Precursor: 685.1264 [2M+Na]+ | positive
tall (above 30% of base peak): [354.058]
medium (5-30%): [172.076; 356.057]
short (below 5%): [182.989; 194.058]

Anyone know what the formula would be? C17H14FNO3S
Precursor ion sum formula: C34H28F2N2NaO6S2+
Top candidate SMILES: Cc1oc(-c2ccccc2)nc1CS(=O)(=O)c1ccc(F)cc1
Can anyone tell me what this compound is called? 4-[(4-fluorobenzenesulfonyl)methyl]-5-methyl-2-phenyl-1,3-oxazole
Which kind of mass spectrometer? Bruker timsTOF Pro 2
Which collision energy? 40 eV
CCS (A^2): 244.3
